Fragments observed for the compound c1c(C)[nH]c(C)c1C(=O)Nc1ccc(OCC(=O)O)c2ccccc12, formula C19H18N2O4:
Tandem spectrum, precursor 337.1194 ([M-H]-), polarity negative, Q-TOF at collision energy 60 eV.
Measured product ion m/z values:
low abundance, ≤ 5 % at m/z 142.0647 [C10H8N-] 154.0666 [C11H8N-].
less abundant, 5–30 % at m/z 102.0347 [C7H4N-] 156.0464 [C10H6NO-].
abundant, > 30 % at m/z 94.0670 [C6H8N-] 128.0499 [C9H6N-] 157.0533 [C10H7NO-] 158.0612 [C10H8NO-] 184.0404 [C11H6NO2-].
